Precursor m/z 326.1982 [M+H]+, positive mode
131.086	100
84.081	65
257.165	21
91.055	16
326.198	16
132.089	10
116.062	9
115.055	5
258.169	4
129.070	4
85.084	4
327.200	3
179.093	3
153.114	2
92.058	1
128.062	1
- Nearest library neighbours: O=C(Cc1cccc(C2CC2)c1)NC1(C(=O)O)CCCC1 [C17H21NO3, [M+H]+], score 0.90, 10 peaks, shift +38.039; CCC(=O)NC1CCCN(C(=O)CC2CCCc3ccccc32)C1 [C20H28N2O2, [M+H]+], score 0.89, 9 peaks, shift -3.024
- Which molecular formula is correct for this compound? C18H23N5O
- Fragment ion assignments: 257.165 C16H21N2O+; 131.086 C10H11+; 129.070 C10H9+; 116.062 C9H8+; 115.055 C9H7+; 91.055 C7H7+; 84.081 C5H10N+
- Key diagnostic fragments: 91.055 = benzyl/tropylium, 84.081 = tetrahydropyridinium (piperidine type)
- Double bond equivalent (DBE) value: 10
- Identify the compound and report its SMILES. O=C(NCc1ccc(C2CC2)cc1)N1CCCC(n2cncn2)C1
- Instrument: Bruker timsTOF Pro 2
- Collision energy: stepped 20/40/60 eV
- Collision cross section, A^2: 170.7
